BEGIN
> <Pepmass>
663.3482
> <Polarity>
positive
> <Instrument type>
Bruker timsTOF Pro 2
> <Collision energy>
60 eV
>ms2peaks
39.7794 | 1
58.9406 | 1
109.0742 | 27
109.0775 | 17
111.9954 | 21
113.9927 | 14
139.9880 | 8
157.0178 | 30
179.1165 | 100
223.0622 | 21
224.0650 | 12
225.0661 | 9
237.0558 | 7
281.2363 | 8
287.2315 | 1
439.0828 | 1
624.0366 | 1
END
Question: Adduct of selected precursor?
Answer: [2M+H]+
Question: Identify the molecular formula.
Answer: C18H22FN3O2
Question: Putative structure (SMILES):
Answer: CCC(CC)n1nc(C(=O)NC2COc3cccc(F)c32)cc1C
